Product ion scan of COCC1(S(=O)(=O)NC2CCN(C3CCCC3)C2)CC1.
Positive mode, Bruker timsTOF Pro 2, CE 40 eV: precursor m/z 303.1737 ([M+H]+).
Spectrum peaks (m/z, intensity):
(303.175 68) C14H27N2O3S+ / (235.112 72) C9H19N2O3S+ / (203.086 64) C8H15N2O2S+ / (139.124 100) C8H15N2+ / (138.129 21) C9H16N+ / (122.097 36) C8H12N+ / (83.061 37) C4H7N2+ / (70.066 66) C4H8N+
CCS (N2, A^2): 168.2
